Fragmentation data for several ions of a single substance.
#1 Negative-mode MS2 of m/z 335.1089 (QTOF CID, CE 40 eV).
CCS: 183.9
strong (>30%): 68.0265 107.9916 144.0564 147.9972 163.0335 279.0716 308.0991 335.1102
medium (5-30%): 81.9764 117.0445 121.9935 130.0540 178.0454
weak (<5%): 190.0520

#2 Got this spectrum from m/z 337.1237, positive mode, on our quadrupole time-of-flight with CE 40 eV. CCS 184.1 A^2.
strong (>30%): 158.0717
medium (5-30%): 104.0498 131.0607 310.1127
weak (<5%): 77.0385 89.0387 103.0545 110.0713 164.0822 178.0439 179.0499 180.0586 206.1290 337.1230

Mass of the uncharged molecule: 336.1162 from 335.1089 as [M-H]-; 336.1164 from 337.1237 as [M+H]+.
1. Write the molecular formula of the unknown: C17H16N6S
2. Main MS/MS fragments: from the [M+H]+ precursor, 178.0439 C8H8N3S+; 158.0717 C9H8N3+; 104.0498 C7H6N+; 89.0387 C7H5+; 77.0385 C6H5+
3. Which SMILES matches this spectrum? CCc1nc(NCc2cccc(-n3cncn3)c2)c2ccsc2n1
